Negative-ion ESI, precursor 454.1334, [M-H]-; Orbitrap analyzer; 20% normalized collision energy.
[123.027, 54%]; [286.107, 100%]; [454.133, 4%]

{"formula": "C24H25NO6S", "fragments": "286.107 C16H16NO4-; 123.027 C7H7S-", "class": "Carboxylic acids and derivatives", "smiles": "Cc1c(CCC(=O)NC(CSCc2ccccc2)C(=O)O)c(=O)oc2c(C)c(O)ccc12", "name": "EiM07-29140"}
